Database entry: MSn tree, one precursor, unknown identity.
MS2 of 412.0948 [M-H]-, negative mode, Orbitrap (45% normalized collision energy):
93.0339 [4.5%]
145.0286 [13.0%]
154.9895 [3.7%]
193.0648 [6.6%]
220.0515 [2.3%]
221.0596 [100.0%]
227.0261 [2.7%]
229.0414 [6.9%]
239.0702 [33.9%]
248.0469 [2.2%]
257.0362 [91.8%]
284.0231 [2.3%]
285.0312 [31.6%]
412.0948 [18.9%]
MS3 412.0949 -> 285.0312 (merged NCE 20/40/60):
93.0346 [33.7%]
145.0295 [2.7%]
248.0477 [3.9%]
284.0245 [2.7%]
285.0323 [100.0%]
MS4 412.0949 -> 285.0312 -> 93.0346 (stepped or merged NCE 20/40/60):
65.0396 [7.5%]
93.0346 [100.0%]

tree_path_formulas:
C22H19ClNO5- -(C6H9NO2)-> C16H10ClO3- -(C10H5ClO2)-> C6H5O-
formula	C22H20ClNO5
smiles	O=C1C(=O)N(CC2CCCO2)C(c2ccc(O)cc2)C1=C(O)c1ccc(Cl)cc1
